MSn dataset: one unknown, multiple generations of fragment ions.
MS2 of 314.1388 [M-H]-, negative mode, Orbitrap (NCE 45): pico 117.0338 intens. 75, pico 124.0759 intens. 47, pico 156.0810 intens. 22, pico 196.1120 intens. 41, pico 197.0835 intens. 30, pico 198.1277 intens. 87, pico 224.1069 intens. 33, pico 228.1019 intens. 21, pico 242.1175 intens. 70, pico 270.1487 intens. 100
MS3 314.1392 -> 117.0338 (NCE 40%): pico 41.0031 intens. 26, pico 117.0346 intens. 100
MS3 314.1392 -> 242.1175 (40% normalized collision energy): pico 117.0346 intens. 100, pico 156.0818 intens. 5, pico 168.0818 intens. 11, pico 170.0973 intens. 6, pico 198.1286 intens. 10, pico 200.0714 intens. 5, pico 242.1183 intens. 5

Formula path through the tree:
C18H20NO4- -(C3H4O2)-> C15H16NO2-
What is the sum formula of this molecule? C18H21NO4
Candidate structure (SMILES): CCCn1c(C)c(C(=O)OCC)c(O)c(-c2ccccc2)c1=O
